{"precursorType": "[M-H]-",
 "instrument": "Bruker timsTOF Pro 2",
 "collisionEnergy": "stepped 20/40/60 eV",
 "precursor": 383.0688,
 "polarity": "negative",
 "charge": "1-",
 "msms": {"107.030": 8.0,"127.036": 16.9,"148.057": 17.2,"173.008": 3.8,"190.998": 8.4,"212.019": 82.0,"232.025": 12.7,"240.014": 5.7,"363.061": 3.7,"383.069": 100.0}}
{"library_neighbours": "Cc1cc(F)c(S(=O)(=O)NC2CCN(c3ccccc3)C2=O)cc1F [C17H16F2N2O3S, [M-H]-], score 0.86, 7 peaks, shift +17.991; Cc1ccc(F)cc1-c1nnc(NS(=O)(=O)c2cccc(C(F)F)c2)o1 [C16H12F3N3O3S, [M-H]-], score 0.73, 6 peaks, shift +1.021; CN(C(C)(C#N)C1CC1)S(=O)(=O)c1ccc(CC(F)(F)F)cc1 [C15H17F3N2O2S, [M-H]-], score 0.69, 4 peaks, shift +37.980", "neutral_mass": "384.0755", "candidate_formulas": "C12H18F6N2OS2 (-1.0 ppm), C17H15F3N2O3S (+1.4 ppm), C9H14ClF5N6O3 (+6.4 ppm), C15H15ClF2N6S (+6.6 ppm), C16H17FN2O6S (-8.0 ppm); 199 CHNOPSFCl formulas within 10 ppm", "formula": "C17H15F3N2O3S", "groups": "lactam; sulfonamide; benzene ring; aryl fluoride", "name": "2,4-difluoro-N-[1-(2-fluorophenyl)-2-oxopyrrolidin-3-yl]-5-methylbenzene-1-sulfonamide", "smiles": "Cc1cc(S(=O)(=O)NC2CCN(c3ccccc3F)C2=O)c(F)cc1F"}
